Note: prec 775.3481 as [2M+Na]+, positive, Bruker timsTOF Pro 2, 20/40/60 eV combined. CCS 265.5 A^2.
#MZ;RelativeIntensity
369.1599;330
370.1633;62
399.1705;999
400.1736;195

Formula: C20H25FN2O4
